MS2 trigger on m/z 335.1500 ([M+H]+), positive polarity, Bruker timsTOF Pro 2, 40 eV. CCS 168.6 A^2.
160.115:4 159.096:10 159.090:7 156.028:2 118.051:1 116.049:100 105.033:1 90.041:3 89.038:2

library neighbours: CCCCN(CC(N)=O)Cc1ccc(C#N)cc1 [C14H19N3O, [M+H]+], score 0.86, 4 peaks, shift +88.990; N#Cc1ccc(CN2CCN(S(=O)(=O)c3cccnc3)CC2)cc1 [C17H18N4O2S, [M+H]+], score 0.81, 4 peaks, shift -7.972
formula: C19H18N4O2
fragments: 159.090 C10H11N2+, 116.049 C8H6N+
smiles: CN(Cc1ccc(C#N)cc1)Cc1nc(-c2ccccc2OC)no1
name: 4-[({[3-(2-methoxyphenyl)-1,2,4-oxadiazol-5-yl]methyl}(methyl)amino)methyl]benzonitrile
